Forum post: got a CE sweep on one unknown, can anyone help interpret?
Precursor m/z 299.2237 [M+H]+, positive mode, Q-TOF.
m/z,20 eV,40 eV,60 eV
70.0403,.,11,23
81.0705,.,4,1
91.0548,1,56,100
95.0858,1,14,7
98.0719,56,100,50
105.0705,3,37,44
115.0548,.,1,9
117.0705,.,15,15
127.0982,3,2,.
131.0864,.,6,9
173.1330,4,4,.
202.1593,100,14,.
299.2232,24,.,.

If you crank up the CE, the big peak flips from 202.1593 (C14H20N+) to 91.0548 (C7H7+).
What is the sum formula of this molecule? C18H26N4
Please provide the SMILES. CCn1cnnc1CNC1CCC(C)(c2ccccc2)CC1
